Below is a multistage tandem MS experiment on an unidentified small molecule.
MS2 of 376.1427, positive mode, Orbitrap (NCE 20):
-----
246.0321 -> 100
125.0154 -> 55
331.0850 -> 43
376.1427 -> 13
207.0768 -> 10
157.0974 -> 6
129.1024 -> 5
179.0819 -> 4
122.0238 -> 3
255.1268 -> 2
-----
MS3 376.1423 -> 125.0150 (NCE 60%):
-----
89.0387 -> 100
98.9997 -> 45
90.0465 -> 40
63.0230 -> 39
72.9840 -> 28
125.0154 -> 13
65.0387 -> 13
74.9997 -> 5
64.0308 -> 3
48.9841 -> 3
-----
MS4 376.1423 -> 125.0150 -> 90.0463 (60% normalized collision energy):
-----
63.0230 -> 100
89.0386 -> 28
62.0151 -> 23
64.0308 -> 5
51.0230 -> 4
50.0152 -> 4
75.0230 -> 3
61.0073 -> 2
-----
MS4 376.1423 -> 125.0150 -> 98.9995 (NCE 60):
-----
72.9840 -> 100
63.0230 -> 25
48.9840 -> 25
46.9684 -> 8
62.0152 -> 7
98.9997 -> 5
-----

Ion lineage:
C19H23ClN3O3+ -(C12H17N3O3)-> C7H6Cl+ -(Cl)-> C7H6+
C19H23ClN3O3+ -(C12H17N3O3)-> C7H6Cl+ -(C2H2)-> C5H4Cl+
adduct: [M+H]+
formula: C19H22ClN3O3
smiles: CCN(CC(=O)N(C)C)C(=O)c1ccc(=O)n(Cc2ccccc2Cl)c1
